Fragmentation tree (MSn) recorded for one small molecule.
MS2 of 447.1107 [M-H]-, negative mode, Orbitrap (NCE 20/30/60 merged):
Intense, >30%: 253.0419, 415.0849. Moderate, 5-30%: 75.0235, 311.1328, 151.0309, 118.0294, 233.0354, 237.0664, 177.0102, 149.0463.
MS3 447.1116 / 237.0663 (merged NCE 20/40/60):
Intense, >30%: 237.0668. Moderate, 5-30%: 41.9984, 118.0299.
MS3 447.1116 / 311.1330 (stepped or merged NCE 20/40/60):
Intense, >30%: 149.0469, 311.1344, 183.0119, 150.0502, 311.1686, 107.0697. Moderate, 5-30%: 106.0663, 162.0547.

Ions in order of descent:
C23H16FN4O5-, minus C9H7FN2O3 gives C14H9N2O2-
FORMULA	C23H17FN4O5
SMILES	COC(=O)Nc1cc(NC(=O)c2ccc3c(=O)n(-c4ccccc4)c(=O)[nH]c3c2)ccc1F
